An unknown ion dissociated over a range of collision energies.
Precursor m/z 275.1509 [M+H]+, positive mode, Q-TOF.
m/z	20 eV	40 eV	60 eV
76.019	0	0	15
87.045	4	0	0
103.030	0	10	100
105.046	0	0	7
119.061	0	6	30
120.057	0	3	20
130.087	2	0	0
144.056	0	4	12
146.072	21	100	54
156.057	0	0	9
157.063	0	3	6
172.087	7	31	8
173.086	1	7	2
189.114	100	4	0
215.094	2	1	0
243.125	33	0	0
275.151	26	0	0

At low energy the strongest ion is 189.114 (C10H13N4+), but at high energy 103.030 (C6H3N2+) outgrows it.
Q: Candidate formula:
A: C14H18N4O2
Q: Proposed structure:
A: C(COC)C(=O)N1CCN(c2cc(C#N)ccn2)CC1
